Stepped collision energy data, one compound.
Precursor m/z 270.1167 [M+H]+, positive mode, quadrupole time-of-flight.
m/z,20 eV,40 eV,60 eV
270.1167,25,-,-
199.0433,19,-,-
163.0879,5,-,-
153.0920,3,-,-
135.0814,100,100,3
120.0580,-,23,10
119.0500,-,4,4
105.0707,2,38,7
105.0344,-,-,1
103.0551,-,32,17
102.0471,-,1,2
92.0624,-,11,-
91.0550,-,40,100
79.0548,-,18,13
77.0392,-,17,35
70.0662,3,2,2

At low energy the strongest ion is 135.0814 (C9H11O+), but at high energy 91.0550 (C7H7+) outgrows it.
fragments: 199.0433 C9H11O3S+; 135.0814 C9H11O+; 120.0580 C8H8O+; 105.0707 C8H9+; 103.0551 C8H7+; 92.0624 C7H8+; 91.0550 C7H7+; 77.0392 C6H5+
formula: C13H19NO3S
smiles: COc1cc(S(=O)(=O)N2CCCC2)c(C)cc1C
name: 1-(5-methoxy-2,4-dimethylbenzenesulfonyl)pyrrolidine
